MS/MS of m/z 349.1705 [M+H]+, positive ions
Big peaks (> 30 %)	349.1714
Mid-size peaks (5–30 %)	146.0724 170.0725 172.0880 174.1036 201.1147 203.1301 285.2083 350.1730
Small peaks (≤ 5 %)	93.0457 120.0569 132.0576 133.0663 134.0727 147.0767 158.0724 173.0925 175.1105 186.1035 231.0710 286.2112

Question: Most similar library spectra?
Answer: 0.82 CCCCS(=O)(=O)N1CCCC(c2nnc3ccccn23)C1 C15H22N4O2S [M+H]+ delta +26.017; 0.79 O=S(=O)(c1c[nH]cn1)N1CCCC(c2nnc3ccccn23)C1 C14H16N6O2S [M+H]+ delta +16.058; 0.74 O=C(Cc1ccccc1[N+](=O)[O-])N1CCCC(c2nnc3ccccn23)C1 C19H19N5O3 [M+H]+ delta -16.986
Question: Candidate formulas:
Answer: C16H26ClF5 (-3.1 ppm), C17H24N4O2S (+3.5 ppm), C9H20F4N8O2 (-3.8 ppm); 53 CHNOPSFCl formulas within 10 ppm
Question: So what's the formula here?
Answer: C17H24N4O2S
Question: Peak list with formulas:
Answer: 203.1301 C11H15N4+; 174.1036 C10H12N3+; 172.0880 C10H10N3+; 170.0725 C10H8N3+; 146.0724 C8H8N3+
Question: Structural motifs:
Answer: sulfonamide, pyridine, piperidine
Question: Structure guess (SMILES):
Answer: CC(C)C1(S(=O)(=O)N2CCCC(c3nnc4ccccn34)C2)CC1
Question: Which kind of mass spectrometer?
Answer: Bruker timsTOF Pro 2
Question: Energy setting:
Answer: stepped 20/40/60 eV
Question: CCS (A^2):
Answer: 177.1
